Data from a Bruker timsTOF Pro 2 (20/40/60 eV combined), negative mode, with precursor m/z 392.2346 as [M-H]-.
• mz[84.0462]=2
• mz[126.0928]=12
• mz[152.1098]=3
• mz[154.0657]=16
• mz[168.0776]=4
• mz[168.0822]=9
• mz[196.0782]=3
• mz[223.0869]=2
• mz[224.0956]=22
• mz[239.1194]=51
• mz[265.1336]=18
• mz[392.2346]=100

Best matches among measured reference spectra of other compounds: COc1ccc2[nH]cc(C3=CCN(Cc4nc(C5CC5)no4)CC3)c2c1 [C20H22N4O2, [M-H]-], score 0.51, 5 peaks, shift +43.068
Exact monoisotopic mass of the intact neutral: 393.2416
Which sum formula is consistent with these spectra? C24H31N3O2
Functional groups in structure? amide, benzene ring, pyridine
Translate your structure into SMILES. N(C(=O)CC(C)NC(=O)C1CCCCC1)C(C)c1ccc(-c2ccncc2)cc1
Which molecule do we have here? 3-(cyclohexylformamido)-N-{1-[4-(pyridin-4-yl)phenyl]ethyl}butanamide
